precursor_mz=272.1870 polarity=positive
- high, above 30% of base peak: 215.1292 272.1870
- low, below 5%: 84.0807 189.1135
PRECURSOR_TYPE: [M+H]+. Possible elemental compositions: C15H21N5 (+0.1 ppm), C12H22FN5O (-4.1 ppm). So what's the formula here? C15H21N5. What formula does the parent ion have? C15H22N5+. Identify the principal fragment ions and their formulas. 215.1292 C12H15N4+, 84.0807 C5H10N+. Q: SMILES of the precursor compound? CN1CCN(c2nc(N(C)C)c3ccccc3n2)CC1. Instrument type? Orbitrap ID-X. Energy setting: NCE 20.
